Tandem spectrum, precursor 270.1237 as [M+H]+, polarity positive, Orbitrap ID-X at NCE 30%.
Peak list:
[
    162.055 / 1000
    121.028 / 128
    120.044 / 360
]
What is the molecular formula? C15H15N3O2. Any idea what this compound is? Tacedinaline. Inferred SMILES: CC(=O)Nc1ccc(C(=O)Nc2ccccc2N)cc1.
